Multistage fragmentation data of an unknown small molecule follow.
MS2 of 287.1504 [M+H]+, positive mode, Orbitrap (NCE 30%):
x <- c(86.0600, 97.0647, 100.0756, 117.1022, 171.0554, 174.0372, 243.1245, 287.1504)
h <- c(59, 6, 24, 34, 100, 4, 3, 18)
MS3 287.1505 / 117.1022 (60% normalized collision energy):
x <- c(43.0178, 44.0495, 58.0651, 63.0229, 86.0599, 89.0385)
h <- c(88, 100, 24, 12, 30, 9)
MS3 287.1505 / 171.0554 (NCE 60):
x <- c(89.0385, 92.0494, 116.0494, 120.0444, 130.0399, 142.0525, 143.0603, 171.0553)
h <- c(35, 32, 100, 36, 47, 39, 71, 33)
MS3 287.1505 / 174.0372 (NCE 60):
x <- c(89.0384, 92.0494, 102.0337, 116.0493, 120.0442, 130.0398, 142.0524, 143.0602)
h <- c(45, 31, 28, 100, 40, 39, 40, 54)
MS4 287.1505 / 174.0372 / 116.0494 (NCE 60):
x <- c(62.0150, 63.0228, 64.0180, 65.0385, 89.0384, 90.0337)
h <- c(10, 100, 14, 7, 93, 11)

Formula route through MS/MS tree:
C15H19N4O2+, minus C10H6N2O gives C5H13N2O+
C15H19N4O2+, minus C5H12N2O gives C10H7N2O+
formula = C15H18N4O2
smiles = C(CNC(C)=O)N(C)C(=O)c1ccccc1-c1ncc[nH]1
